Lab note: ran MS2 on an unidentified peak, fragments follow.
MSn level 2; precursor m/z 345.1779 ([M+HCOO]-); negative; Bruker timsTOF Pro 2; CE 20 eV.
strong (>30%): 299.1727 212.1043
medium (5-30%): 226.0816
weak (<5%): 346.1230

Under [M+HCOO]-, neutral M equals 345.1779 - 44.9982 = 300.1797 Da.
Taking C13H24N4O4 from the 14 candidates at 10 ppm (-0.2 ppm error, RDBE 4).
MS2 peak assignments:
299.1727 C13H23N4O4-, loss of formic acid from the adduct (CH2O2)
226.0816 C9H12N3O4-, loss of C5H13NO2
212.1043 C9H14N3O3-, loss of C5H11NO3
Fragment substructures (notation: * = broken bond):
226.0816 *C(=O)CNC(=O)NCC(=O)N1CCOCC1
212.1043 *C(=O)CNC(=O)NCC(=O)N(CC)CC
Conclusion: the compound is CCN(CC)C(=O)CNC(=O)NCC(=O)N1CCOCC1, formula C13H24N4O4.
